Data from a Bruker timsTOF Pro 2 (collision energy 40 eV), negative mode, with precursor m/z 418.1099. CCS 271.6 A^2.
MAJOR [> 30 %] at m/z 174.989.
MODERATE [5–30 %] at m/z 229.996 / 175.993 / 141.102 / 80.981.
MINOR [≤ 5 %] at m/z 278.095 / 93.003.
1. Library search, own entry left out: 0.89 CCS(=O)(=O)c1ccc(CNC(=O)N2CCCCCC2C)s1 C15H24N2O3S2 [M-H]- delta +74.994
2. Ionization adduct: [M+HCOO]-
3. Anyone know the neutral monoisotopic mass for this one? 373.1130
4. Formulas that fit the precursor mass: C12H21F2N3O6S (-0.6 ppm), C15H23N3O4S2 (-3.5 ppm), C12H22Cl2FN5O3 (+8.9 ppm); 109 CHNOPSFCl formulas within 10 ppm
5. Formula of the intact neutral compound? C15H23N3O4S2
6. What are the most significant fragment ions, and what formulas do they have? 229.996 C8H8NO3S2-; 174.989 C6H7O2S2-; 141.102 C7H13N2O-
7. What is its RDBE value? 6
8. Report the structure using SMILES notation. CCS(=O)(=O)c1ccc(CNC(=O)N2CCCN(C(C)=O)CC2)s1
9. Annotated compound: 4-acetyl-N-{[5-(ethanesulfonyl)thiophen-2-yl]methyl}-1,4-diazepane-1-carboxamide
